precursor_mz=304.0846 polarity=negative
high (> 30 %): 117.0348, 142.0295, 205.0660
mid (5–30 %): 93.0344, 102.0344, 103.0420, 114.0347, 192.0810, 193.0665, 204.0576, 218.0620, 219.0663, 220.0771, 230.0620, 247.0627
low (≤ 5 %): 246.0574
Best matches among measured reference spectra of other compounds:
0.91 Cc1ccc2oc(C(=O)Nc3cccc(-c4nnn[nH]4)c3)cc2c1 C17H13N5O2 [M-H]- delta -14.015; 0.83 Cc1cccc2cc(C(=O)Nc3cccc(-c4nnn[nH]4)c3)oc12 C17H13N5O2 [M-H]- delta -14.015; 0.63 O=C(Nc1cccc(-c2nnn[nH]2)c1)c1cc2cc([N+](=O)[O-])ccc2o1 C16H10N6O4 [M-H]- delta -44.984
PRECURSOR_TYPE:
[M-H]-
Which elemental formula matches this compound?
C16H11N5O2
What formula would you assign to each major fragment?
220.0771 C15H10NO-; 218.0620 C15H8NO-; 192.0810 C14H10N-; 142.0295 C9H4NO-; 117.0348 C8H5O-; 114.0347 C8H4N-; 103.0420 C7H5N-; 102.0344 C7H4N-
Substructures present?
amide; benzene ring; furan
Annotated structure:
C(=O)(Nc1cccc(-c2nn[nH]n2)c1)c1cc2ccccc2o1
Instrument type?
Bruker timsTOF Pro 2
Collision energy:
40 eV
CCS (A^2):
180.7
